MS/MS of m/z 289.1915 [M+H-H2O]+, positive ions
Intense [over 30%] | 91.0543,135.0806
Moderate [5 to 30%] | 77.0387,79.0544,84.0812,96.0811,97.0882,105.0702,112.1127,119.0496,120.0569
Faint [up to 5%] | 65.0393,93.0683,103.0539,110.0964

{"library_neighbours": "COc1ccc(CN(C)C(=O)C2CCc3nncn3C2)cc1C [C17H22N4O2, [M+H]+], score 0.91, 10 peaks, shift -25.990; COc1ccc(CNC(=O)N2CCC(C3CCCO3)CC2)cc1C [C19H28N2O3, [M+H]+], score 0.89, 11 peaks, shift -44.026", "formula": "C17H26N2O3", "fragments": "135.0806 C9H11O+, 120.0569 C8H8O+, 119.0496 C8H7O+, 91.0543 C7H7+, 79.0544 C6H7+", "diagnostic_ions": "91.0543 = benzyl/tropylium; 77.0387 = phenyl", "groups": "alcohol, methoxy, urea, benzene ring, pyrrolidine", "smiles": "N1(C(=O)NCc2ccc(OC)c(C)c2)CCCC1C(C)(C)O", "instrument": "Bruker timsTOF Pro 2", "collision_energy": "60 eV", "ccs": "173.8"}
